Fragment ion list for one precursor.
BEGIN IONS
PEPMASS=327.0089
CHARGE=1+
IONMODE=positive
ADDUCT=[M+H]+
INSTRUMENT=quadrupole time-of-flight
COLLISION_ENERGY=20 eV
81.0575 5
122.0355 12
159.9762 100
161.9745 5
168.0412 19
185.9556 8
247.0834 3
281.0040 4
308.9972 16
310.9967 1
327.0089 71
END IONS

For [M+H]+ the neutral molecule weighs 327.0089 - 1.0073 = 326.0016.
Allowing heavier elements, C11H11BrN4O3 fits at +0.5 ppm (RDBE 8).
With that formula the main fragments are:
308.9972 C11H10BrN4O2+, loss of water (H2O)
281.0040 C10H10BrN4O+, loss of formic acid (or H2O + CO) (CH2O2)
185.9556 C6H5BrNO+, loss of C5H7N3O2
168.0412 C6H6N3O3+, loss of C5H6BrN
159.9762 C5H7BrN+, loss of C6H5N3O3
122.0355 C5H4N3O+, loss of C6H8BrNO2
81.0575 C5H7N+, loss of C6H5BrN3O3
Annotated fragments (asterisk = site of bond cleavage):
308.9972 *C(=O)Cn1ccc(NC(=O)c2cc(Br)cn2C)n1
281.0040 *Cn1ccc(NC(=O)c2cc(Br)cn2C)n1
185.9556 *C(=O)c1cc(Br)cn1C
168.0412 *C(=O)Nc1ccn(CC(=O)O)n1
This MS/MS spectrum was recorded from Cn1cc(Br)cc1C(=O)Nc1ccn(CC(=O)O)n1, which has the formula C11H11BrN4O3.
